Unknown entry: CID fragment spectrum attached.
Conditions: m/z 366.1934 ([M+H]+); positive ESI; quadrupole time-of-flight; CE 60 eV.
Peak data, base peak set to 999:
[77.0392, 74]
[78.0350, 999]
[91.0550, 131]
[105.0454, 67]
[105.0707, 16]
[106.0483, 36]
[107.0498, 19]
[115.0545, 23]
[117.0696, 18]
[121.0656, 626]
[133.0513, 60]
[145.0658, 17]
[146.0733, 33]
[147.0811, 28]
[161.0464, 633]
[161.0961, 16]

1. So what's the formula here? C20H23N5O2
2. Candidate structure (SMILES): COc1ccc(CC2CCN(C(=O)c3ccnc4c3nnn4C)CC2)cc1
3. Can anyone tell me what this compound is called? 4-[(4-methoxyphenyl)methyl]-1-{3-methyl-3H-[1,2,3]triazolo[4,5-b]pyridine-7-carbonyl}piperidine
